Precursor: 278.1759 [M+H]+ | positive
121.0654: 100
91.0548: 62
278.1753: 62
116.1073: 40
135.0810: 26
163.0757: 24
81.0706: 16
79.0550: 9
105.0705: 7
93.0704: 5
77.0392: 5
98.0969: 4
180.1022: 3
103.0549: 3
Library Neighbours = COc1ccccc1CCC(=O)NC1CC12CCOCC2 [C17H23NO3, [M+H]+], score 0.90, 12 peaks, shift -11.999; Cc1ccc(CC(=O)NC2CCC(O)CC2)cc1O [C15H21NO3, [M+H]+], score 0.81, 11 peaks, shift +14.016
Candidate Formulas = C13H24FNO4 (-1.1 ppm), C16H23NO3 (+3.0 ppm), C14H25F2NS (+3.8 ppm), C14H20FN5 (-6.0 ppm), C11H24ClN5O (+6.1 ppm); 9 CHNOPSFCl formulas within 10 ppm
Formula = C16H23NO3
Smiles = COc1ccccc1CCC(=O)NC1CCC(O)CC1
Instrument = Bruker timsTOF Pro 2
Collision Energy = stepped 20/40/60 eV
Ccs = 170.0
